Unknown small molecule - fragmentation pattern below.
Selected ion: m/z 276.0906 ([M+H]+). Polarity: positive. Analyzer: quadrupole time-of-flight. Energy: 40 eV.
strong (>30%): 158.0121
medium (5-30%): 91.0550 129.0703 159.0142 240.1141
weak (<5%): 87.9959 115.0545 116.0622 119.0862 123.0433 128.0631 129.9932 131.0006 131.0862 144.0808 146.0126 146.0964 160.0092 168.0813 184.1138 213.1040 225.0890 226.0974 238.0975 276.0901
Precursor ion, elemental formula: C14H15ClN3O+. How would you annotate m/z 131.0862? C10H11+. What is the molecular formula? C14H14ClN3O. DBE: 9. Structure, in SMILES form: c1c(C)ccc2c1CN(c1cn[nH]c(=O)c1Cl)CC2.
